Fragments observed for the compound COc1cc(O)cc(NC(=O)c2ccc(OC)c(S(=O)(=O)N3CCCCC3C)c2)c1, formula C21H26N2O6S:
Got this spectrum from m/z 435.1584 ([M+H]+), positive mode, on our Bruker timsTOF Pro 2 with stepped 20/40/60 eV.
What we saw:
strong (>30%): 435.159
medium (5-30%): 77.039 84.081 98.097 105.034 107.050 135.045 151.040 199.007 199.063 214.017 214.087 242.082 296.095 353.080 365.080
